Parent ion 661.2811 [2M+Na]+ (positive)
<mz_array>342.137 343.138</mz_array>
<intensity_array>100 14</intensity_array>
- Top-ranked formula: C15H21N5OS
- Which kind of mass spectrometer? Bruker timsTOF Pro 2
- Collision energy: 20 eV
- Collision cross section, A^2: 259.6
